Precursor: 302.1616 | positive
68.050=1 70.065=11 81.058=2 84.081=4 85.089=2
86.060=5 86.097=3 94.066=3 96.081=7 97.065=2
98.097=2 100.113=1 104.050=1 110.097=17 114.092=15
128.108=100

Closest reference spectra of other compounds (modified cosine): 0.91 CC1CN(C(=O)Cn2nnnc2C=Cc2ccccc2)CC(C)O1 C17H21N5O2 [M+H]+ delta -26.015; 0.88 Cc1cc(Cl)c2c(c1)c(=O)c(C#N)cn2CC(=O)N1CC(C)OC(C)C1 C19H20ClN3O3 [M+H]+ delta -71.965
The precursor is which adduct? [M+H]+
Molecular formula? C15H19N5O2
Product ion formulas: 128.108 C7H14NO+; 114.092 C6H12NO+; 110.097 C7H12N+
Detected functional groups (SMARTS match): amide, benzene ring, morpholine
Inferred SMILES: c1cccc(-c2nnn(CC(=O)N3CC(C)OC(C)C3)n2)c1
Instrument: Bruker timsTOF Pro 2
Collision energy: 40 eV
Collision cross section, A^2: 178.1
